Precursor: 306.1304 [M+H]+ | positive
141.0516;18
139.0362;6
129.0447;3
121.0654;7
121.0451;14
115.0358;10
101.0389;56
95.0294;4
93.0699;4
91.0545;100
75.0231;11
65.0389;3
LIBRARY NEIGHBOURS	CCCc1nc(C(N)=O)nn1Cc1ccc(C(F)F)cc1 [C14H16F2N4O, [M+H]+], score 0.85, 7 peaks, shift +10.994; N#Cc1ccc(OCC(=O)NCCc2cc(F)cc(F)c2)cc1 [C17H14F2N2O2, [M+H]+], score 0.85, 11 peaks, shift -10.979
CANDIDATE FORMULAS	C10H17F2N7S (-1.0 ppm), C17H17F2NO2 (+1.3 ppm), C12H18ClF2N5 (+4.1 ppm), C7H18F3N7OS (-4.7 ppm), C7H21ClFN7OS (+10.0 ppm); 36 CHNOPSFCl formulas within 10 ppm
FORMULA	C17H17F2NO2
GROUPS	amide, methoxy, benzene ring, aryl fluoride
SMILES	COc1ccccc1CC(=O)NC(C)c1ccc(F)c(F)c1
INSTRUMENT	Bruker timsTOF Pro 2
COLLISION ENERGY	60 eV
CCS	170.5
